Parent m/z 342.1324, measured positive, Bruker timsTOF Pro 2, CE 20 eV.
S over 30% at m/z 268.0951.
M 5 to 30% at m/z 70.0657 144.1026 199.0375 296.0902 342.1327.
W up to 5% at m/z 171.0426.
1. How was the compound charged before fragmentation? [M+H]+
2. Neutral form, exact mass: 341.1239
3. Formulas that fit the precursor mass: C9H20ClF4N5O2 (+2.8 ppm), C17H18F3NO3 (+3.7 ppm), C23H19NS (+3.8 ppm), C11H21ClFN5O4 (-4.4 ppm), C15H23N3O2S2 (+5.7 ppm); 57 CHNOPSFCl formulas within 10 ppm
4. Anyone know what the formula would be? C17H18F3NO3
5. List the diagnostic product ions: 70.0657 = pyrrolinium (proline/pyrrolidine immonium)
6. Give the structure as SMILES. CCOC(=O)C1CCCN1C(=O)C1CC1c1cc(F)c(F)c(F)c1
